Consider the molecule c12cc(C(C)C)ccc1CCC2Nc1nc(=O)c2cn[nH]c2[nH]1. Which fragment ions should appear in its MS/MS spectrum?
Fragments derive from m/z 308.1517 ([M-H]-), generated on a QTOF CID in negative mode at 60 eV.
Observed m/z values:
66.010,94; 82.041,163; 106.029,120; 107.037,149 = C4H3N4-; 108.021,244; 133.016,1000 = C5HN4O-; 150.043,370 = C5H4N5O-; 157.100,49
Collision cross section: 181.7
